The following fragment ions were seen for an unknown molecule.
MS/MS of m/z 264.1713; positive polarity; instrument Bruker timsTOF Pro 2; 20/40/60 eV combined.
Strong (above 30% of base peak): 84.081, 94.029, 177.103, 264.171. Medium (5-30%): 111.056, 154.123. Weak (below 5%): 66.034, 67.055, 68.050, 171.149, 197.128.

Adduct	[M+H]+
Neutral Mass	263.1634
Precursor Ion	C14H22N3O2+
Formula	C14H21N3O2
Smiles	C1(O)CCN(C2CCCC2NC(=O)c2ccc[nH]2)C1
Name	N-[(1R,2S)-2-(3-hydroxypyrrolidin-1-yl)cyclopentyl]-1H-pyrrole-2-carboxamide
